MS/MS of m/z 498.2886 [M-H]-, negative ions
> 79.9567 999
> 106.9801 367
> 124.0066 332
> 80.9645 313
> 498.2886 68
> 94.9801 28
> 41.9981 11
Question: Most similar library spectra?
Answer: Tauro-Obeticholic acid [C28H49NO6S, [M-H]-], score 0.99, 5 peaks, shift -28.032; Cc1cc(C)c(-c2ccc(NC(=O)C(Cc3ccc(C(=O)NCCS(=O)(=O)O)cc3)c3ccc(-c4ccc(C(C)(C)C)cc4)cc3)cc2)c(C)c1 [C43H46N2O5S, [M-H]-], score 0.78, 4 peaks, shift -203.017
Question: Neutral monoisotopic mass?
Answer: 499.2968
Question: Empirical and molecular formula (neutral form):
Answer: C26H45NO6S
Question: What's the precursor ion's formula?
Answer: C26H44NO6S-
Question: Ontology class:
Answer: Bile acids, alcohols and derivatives
Question: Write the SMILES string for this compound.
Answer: CC(CCC(=O)NCCS(=O)(=O)O)C1CCC2C3C(O)CC4CC(O)CCC4(C)C3CCC12C
Question: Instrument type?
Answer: Orbitrap ID-X
Question: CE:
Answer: 75% (normalized)
